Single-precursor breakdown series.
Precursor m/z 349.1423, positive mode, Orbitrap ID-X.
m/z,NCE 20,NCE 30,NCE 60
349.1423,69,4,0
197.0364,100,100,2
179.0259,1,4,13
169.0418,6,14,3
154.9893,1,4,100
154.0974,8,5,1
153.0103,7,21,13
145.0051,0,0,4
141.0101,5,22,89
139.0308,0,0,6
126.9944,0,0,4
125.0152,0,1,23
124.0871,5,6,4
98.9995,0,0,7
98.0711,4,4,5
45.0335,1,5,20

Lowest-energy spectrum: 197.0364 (C10H10ClO2+) on top. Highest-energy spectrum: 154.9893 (C7H4ClO2+) on top.
What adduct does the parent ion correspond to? [M+H]+
Neutral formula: C17H21ClN4O2
Candidate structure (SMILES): CCCOc1ccc(Cl)cc1C(=O)N1CC(n2nc(C)nc2C)C1
